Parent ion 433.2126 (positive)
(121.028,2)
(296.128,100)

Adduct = [M+H]+
Formula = C26H28N2O4
Fragments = 296.128 C18H18NO3+
Smiles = c1(NC(=O)c2ccc(OCC(=O)Nc3ccccc3C(C)C)cc2)ccccc1OCC
Instrument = Orbitrap ID-X
Collision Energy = NCE 20
